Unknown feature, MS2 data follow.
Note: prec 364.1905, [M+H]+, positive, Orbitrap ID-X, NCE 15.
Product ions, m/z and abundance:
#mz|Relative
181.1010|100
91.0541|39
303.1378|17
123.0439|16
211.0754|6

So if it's [M+H]+, the molecule itself is 364.1905 - 1.0073 = 363.1832 Da.
5 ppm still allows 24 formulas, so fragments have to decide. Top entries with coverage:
C13H23F2N7O3 +0.5 ppm, 100%
C23H25NO3 -0.6 ppm, 100%
C17H26N5O2P +2.2 ppm, 100%
C16H22FN7O2 +3.6 ppm, 100%
Rather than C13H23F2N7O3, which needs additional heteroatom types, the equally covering C23H25NO3 is selected (-0.6 ppm, RDBE 12).
My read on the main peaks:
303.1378 C21H19O2+, loss of C2H7NO
211.0754 C14H11O2+, loss of C9H15NO
181.1010 C14H13+, loss of C9H13NO3
91.0541 C7H7+, loss of C16H19NO3; benzyl/tropylium
ID: OCCNCc1ccc(OCc2ccccc2)c(OCc2ccccc2)c1  FORMULA: C23H25NO3
